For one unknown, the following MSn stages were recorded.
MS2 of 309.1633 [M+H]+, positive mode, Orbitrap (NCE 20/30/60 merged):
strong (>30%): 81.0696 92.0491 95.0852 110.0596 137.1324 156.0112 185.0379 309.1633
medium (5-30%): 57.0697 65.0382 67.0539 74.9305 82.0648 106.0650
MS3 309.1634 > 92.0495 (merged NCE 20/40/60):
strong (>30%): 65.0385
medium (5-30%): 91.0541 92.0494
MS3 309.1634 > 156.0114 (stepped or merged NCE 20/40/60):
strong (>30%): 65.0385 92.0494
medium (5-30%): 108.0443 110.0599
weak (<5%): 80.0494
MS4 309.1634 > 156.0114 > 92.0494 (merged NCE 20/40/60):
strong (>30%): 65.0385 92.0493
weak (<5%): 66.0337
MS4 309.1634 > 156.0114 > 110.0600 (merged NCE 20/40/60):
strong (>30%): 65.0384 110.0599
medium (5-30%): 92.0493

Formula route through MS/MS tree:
C16H25N2O2S+ -(C10H19NO2S)-> C6H6N+
C16H25N2O2S+ -(C10H19N)-> C6H6NO2S+ -(O2S)-> C6H6N+
Q: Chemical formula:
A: C16H24N2O2S
Q: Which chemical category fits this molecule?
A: Benzenoids > Benzene and substituted derivatives > Benzenesulfonamides
Q: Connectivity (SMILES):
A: CC1(C)CC2CC(C)(CN2S(=O)(=O)c2cccc(N)c2)C1
